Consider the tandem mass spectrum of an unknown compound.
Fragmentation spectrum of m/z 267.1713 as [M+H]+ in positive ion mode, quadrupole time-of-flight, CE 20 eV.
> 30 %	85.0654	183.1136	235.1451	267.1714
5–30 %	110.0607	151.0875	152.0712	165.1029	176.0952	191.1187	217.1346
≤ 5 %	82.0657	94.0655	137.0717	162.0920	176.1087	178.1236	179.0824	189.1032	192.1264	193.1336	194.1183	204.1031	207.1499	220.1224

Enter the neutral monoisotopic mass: 266.1630
Annotated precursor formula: C14H23N2O3+
Fragment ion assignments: 235.1451 C13H19N2O2+; 183.1136 C9H15N2O2+; 152.0712 C8H10NO2+; 151.0875 C8H11N2O+; 85.0654 C5H9O+
Calculated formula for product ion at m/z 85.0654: C5H9O+
Neutral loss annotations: CH4O (methanol) to 235.1451
What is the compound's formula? C14H22N2O3
Double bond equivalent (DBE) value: 5
Key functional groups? amide, methoxy
Annotation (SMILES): CC(C)(C)c1cc(C(=O)N(C)C2CC(OC)C2)no1
